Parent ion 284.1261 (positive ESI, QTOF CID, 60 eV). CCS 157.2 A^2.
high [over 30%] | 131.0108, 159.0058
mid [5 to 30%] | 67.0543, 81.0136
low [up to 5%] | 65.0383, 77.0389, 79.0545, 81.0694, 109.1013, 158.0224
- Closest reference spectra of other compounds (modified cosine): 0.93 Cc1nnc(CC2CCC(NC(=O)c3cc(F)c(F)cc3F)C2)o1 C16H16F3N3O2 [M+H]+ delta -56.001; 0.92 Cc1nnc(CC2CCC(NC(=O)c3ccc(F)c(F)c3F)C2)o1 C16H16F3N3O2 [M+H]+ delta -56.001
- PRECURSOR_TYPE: [M+H-H2O]+
- Determine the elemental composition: C15H18F3NO2
- Which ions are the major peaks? 159.0058 C7H2F3O+, 131.0108 C6H2F3+, 81.0694 C6H9+, 79.0545 C6H7+, 67.0543 C5H7+
- Please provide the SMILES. C(NC(=O)c1c(F)cc(F)cc1F)C1(C)CCCCC1O
- Exam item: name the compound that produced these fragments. 2,4,6-trifluoro-N-[(2-hydroxy-1-methylcyclohexyl)methyl]benzamide
